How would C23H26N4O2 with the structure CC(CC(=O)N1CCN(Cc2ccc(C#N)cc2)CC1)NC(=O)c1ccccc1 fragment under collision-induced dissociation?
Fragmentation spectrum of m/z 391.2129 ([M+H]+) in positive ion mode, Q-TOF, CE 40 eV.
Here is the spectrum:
**moderate (5 to 30%)** 77.0386 [C6H5+], 85.0761 [C4H9N2+], 116.0497 [C8H6N+], 122.0605 [C7H8NO+], 148.0761 [C9H10NO+], 190.0865 [C11H12NO2+], 202.1343 [C12H16N3+]
**major (over 30%)** 105.0339 [C7H5O+]
CCS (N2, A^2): 196.0
